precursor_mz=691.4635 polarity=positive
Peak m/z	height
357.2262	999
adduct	[2M+Na]+
formula	C18H30N4O2
fragments	357.2262 C18H30N4NaO2+
rdbe	6
instrument	Bruker timsTOF Pro 2
collision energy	20/40/60 eV combined
ccs	267.9
